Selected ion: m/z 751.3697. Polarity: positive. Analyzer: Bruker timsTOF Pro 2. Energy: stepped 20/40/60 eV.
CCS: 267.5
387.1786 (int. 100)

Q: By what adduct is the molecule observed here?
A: [2M+Na]+
Q: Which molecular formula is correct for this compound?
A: C21H24N4O2
